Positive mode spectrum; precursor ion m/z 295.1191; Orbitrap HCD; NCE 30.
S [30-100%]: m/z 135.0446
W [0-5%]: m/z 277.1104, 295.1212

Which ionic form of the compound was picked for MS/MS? [M+H]+
Formulas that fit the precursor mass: C16H14N4O2 (+0.5 ppm), C8H15F5N4O2 (+1.0 ppm), C9H14N10S (-1.8 ppm), C13H18ClF3N2 (+2.6 ppm), C11H15ClN8 (+3.4 ppm); 16 CHNOPSFCl formulas within 5 ppm
Give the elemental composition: C16H14N4O2
Precursor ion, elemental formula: C16H15N4O2+
Do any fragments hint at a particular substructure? 135.0446 = methylenedioxybenzyl or methoxybenzoyl
Predicted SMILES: COc1ccccc1C(=O)Nc1cn[nH]c1-c1ccccn1
